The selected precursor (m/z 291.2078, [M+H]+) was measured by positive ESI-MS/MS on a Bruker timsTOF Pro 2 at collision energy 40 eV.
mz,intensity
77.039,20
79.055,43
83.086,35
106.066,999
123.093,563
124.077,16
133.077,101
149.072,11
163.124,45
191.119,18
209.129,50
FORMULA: C17H26N2O2
NAME: 2-(cyclohexyloxy)-N-[(3-methylpyridin-2-yl)methyl]butanamide
SMILES: CCC(OC1CCCCC1)C(=O)NCc1ncccc1C
